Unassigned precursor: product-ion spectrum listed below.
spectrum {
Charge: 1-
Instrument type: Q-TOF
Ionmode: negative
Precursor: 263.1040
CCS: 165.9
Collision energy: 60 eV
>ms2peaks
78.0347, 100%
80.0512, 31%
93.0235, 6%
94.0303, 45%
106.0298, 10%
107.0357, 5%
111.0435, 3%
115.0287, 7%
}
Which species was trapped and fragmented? [M-H]-. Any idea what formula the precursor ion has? C13H15N2O4-. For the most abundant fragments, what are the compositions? 94.0303 C5H4NO-, 80.0512 C5H6N-, 78.0347 C5H4N-. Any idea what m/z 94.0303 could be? C5H4NO-. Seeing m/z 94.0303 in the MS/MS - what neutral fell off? C8H11NO3. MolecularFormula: C13H16N2O4. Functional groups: carboxylic acid; amide; methoxy; pyridine. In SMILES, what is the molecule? COc1ncccc1C(=O)NC(C)(C(=O)O)C1CC1. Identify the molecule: 2-cyclopropyl-2-[(2-methoxypyridin-3-yl)formamido]propanoic acid.
